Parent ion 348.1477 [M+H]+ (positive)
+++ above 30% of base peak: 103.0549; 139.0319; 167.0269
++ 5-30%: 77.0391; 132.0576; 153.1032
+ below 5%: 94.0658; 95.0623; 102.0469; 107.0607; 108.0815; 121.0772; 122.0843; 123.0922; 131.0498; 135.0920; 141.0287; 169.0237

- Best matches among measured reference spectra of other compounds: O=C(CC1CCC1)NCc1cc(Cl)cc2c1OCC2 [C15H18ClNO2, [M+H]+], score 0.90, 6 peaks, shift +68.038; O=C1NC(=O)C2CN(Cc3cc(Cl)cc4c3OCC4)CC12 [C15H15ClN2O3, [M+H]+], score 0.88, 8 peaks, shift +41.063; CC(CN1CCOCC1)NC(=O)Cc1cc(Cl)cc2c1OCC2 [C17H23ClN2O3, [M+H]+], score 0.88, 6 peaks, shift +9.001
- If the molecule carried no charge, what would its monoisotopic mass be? 347.1401
- Determine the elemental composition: C18H22ClN3O2
- Can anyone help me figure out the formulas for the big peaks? 167.0269 C9H8ClO+, 139.0319 C8H8Cl+, 103.0549 C8H7+
- Do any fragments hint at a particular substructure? 77.0391 = phenyl
- Calc. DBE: 9
- Substructure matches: secondary amine, benzene ring, pyrazole, aryl chloride
- Assigned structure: n1cc(C2OCCC2CNCc2cc(Cl)cc3c2OCC3)cn1C
- Instrument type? Bruker timsTOF Pro 2
- Energy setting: 60 eV
- CCS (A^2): 181.3
